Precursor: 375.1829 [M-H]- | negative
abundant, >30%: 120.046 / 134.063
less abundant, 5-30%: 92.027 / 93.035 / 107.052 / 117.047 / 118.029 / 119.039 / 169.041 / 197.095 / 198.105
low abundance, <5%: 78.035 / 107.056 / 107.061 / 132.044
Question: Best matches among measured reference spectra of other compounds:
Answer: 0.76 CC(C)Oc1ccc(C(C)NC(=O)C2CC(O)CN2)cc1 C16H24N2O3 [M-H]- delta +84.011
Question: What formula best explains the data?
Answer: C22H24N4O2
Question: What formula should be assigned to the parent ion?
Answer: C22H23N4O2-
Question: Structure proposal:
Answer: COc1ccc(CN(C)C(=O)Nc2c3c(nn2-c2ccccc2)CCC3)cc1
Question: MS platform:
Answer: Bruker timsTOF Pro 2
Question: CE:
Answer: 60 eV
Question: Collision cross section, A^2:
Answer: 200.2
